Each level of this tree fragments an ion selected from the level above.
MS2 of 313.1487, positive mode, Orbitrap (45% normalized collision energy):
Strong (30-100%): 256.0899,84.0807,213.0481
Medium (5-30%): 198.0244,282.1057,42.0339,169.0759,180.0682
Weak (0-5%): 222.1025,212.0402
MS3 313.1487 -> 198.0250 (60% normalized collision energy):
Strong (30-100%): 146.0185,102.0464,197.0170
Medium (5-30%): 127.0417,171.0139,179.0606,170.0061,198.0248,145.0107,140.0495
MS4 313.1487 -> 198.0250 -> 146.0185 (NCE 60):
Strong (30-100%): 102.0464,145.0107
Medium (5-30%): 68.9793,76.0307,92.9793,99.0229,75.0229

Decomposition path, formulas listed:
C17H21N4S+ -(C6H15N2)-> C11H6N2S+ -(C2N2)-> C9H6S+
Question: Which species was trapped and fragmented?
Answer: [M+H]+
Question: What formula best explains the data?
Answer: C17H20N4S
Question: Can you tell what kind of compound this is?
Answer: Organoheterocyclic compounds > Benzodiazepines
Question: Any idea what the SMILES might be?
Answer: Cc1cc2c(s1)Nc1ccccc1N=C2N1CCN(C)CC1
Question: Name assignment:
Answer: olanzapine
